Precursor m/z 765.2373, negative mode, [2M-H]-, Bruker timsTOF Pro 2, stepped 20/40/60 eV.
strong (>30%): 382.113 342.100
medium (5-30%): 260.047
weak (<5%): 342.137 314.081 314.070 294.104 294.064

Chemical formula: C16H16F3N5O3. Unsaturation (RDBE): 10.
